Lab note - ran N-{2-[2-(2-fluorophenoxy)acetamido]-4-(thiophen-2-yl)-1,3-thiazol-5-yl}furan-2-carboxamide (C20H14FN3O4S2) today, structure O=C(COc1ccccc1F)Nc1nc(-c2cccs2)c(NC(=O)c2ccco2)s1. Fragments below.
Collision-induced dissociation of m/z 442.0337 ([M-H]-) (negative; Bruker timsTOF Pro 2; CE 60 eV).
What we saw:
{"peak_list": {"91.0187": [0.046, "C6H3O-"],"111.0252": [1.000, "C6H4FO-"],"126.9860": 0.047,"135.0199": 0.222,"135.0371": 0.029,"145.0405": 0.027,"161.0054": 0.277,"178.9740": [0.351, "C7H3N2S2-"],"190.0088": 0.043,"193.9850": [0.383, "C7H4N3S2-"],"194.9927": 0.119,"217.9854": [0.133, "C9H4N3S2-"],"218.9932": 0.121,"220.9726": 0.181,"221.9799": [0.094, "C8H4N3OS2-"],"287.9907": [0.044, "C12H6N3O2S2-"]}}
